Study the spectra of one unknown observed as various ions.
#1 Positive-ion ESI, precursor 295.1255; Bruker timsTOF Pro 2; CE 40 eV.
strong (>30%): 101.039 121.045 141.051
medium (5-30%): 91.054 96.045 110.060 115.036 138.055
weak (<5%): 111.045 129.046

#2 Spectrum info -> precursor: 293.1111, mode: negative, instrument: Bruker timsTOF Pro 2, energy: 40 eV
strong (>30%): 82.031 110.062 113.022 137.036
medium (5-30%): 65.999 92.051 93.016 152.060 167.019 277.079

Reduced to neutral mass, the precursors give 294.1182 from 295.1255 as [M+H]+; 294.1184 from 293.1111 as [M-H]-.
Give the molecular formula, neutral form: C15H16F2N2O2. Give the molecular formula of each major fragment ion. from the [M-H]- precursor, 167.019 C8H3F2NO-; 137.036 C6H5N2O2-; 113.022 C6H3F2-; 110.062 C6H8NO-; 92.051 C6H6N-. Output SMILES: C(C)(NC(=O)c1c(CC)noc1C)c1ccc(F)c(F)c1.
